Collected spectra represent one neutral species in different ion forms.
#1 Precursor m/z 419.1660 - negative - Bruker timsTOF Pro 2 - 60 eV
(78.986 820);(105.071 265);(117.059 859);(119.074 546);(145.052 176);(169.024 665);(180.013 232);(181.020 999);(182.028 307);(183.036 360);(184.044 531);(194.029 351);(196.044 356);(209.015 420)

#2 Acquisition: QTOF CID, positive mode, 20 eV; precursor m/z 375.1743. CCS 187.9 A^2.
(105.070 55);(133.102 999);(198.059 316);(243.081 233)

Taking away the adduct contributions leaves 374.1678 from 419.1660 as [M+HCOO]-; 374.1670 from 375.1743 as [M+H]+.
- Identify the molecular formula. C20H26N2O3S
- Major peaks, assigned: from the [M+H]+ precursor, 198.059 C9H12NO2S+, 133.102 C10H13+, 105.070 C8H9+
- Annotated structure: CCc1ccc(C(C)NC(=O)CNc2cc(S(C)(=O)=O)ccc2C)cc1
